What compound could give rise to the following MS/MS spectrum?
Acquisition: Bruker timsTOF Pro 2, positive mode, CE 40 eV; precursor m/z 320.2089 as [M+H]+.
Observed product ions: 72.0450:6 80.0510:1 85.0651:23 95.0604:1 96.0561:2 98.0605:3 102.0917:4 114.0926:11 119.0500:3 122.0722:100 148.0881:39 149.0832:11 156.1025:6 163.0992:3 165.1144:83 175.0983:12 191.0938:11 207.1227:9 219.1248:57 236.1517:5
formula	C16H25N5O2
smiles	CC(C)CC(=O)NCCC(=O)N1CCN(c2ncccn2)CC1
